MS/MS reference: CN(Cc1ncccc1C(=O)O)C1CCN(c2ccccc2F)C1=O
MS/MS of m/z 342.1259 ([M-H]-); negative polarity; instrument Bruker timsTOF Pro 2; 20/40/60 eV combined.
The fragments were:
dominant (above 30% of base peak): 92.050, 342.126
intermediate (5-30%): 110.041, 163.051, 187.088, 282.105, 283.112
minor (below 5%): 136.040, 160.064, 171.056, 178.067, 205.078, 298.136
